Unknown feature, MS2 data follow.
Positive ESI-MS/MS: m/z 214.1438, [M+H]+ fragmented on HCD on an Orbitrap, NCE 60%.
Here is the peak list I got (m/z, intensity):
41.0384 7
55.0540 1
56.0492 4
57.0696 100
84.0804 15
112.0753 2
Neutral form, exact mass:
213.1365
Fragment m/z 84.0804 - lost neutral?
C6H10O3
Molecular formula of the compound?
C11H19NO3
Structure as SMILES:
CC(C)(C)C(=O)N1CCCC(C(=O)O)C1
Known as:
1-(2,2-dimethylpropanoyl)piperidine-3-carboxylic acid
